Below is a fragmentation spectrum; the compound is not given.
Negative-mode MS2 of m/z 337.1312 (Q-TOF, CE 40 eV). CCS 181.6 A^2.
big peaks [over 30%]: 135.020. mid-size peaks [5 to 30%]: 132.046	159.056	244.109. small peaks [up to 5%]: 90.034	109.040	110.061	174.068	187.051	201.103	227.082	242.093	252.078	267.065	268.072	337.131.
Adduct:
[M-H]-
Based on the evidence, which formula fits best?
C18H18N4O3
Which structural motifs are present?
amide; pyridine
Translate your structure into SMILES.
o1nc(C(C)C)c2c(C(=O)Nc3ncccc3O)cc(C3CC3)nc12
